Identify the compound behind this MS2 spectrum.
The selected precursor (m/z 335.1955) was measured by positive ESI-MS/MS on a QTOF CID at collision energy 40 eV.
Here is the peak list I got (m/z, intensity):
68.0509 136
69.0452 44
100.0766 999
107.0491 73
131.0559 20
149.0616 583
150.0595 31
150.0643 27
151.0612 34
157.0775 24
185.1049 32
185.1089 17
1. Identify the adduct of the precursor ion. [M+H]+
2. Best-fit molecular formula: C18H26N2O4
3. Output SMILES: COC1CC(C(N)=O)N(C(=O)CCOc2ccc(C(C)C)cc2)C1
